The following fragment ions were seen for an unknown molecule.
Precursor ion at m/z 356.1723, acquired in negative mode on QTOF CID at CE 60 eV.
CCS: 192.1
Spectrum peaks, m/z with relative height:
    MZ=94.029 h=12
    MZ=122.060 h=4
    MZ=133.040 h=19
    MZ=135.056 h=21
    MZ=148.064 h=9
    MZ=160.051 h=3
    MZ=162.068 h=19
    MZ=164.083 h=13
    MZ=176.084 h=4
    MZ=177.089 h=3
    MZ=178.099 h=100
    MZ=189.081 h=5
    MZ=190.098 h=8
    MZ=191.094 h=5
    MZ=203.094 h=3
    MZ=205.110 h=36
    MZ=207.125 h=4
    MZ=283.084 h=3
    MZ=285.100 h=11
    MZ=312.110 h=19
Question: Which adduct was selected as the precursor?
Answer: [M-H]-
Question: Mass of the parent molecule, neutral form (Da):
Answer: 357.1801
Question: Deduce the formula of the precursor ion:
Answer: C18H22N5O3-
Question: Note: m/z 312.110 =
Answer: C15H14N5O3-
Question: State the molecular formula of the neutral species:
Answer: C18H23N5O3
Question: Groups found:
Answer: amide; pyridine; pyrrolidine; pyrimidine
Question: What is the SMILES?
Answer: CCOc1cc(C(=O)N2CCC(c3cc(O)nc(N(C)C)n3)C2)ccn1
Question: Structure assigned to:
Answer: 2-(dimethylamino)-6-[1-(2-ethoxypyridine-4-carbonyl)pyrrolidin-3-yl]pyrimidin-4-ol
